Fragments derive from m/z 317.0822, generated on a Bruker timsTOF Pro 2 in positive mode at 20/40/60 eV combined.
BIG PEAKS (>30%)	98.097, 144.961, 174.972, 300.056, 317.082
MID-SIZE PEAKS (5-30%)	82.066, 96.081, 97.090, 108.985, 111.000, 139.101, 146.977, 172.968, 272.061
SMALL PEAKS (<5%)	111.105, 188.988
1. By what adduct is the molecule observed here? [M+H]+
2. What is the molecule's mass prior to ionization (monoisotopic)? 316.0745
3. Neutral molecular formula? C14H18Cl2N2O2
4. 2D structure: CC1CC(N)CCN1C(=O)COc1cc(Cl)ccc1Cl
